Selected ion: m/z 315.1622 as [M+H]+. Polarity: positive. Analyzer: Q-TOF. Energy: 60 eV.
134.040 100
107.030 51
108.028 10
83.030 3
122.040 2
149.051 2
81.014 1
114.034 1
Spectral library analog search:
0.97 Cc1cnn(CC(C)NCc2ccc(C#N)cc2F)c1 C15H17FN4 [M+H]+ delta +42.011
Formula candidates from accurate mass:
C17H19FN4O (+2.0 ppm), C9H23FN6O3S (+4.1 ppm), C12H26O9 (-8.8 ppm); 35 CHNOPSFCl formulas within 10 ppm
Formula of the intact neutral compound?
C17H19FN4O
Fragment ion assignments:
134.040 C8H5FN+, 107.030 C7H4F+
Enter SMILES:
c1(OC2CCCC2NCc2ccc(C#N)cc2F)cnn(C)c1
